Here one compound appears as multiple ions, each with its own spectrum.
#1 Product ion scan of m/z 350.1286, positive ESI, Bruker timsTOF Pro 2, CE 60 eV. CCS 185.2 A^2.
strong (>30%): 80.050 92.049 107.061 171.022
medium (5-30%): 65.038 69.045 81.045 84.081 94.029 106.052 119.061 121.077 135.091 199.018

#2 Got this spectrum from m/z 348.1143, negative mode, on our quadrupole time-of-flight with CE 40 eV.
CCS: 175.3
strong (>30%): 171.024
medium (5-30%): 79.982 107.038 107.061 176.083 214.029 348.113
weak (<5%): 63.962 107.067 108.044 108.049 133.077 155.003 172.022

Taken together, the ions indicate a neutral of 349.1213 from 350.1286 as [M+H]+; 349.1216 from 348.1143 as [M-H]-.
{"formula": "C15H19N5O3S", "fragments": "from the [M+H]+ precursor, 171.022 C6H7N2O2S+; 107.061 C6H7N2+; 92.049 C6H6N+; 84.081 C5H10N+; 80.050 C5H6N+", "smiles": "Cc1ncc(S(N)(=O)=O)cc1C(=O)N1CCCCC1c1ncc[nH]1"}
